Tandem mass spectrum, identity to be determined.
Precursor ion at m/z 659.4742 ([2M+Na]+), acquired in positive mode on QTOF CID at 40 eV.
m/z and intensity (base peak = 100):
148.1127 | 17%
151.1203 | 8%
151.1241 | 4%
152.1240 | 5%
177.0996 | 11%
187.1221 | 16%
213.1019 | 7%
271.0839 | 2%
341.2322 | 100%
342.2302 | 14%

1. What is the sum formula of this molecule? C18H30N4O
2. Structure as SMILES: Cc1ccc(CNC(=O)NC2CCC(N(C)C)C2)c(N(C)C)c1
